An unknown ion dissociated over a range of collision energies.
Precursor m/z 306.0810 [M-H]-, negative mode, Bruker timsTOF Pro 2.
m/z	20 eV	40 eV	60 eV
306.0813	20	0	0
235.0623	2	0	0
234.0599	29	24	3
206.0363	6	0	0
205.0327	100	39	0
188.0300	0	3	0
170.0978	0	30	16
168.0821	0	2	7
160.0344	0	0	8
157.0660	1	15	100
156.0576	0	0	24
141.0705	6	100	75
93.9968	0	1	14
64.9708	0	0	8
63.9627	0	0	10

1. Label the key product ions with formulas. 234.0599 C12H12NO2S-; 205.0327 C11H9O2S-; 141.0705 C11H9-; 93.9968 CH4NO2S-
2. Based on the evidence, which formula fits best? C15H17NO4S
3. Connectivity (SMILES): Cc1ccc2cc(S(=O)(=O)N(C)C(C)C(=O)O)ccc2c1
